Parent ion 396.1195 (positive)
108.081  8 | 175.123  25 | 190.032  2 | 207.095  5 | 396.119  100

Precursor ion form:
[M]+
Determine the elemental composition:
C21H22N3OS2+
Compound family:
Benzothiazoles
Enter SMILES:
CCn1c(=Cc2cccc[n+]2CC)sc(=C2Sc3ccccc3N2C)c1=O
Instrument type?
Orbitrap ID-X
Collision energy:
NCE 20%
